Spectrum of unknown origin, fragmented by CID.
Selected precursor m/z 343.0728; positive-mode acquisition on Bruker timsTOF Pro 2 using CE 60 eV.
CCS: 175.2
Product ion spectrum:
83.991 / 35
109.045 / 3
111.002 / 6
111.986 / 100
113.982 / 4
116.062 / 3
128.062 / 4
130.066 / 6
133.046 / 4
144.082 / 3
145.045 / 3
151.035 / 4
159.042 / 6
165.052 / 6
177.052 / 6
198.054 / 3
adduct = [M+H]+
formula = C15H13F3N2O2S
smiles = O=C(c1cscn1)N1CCOC(c2ccc(C(F)(F)F)cc2)C1
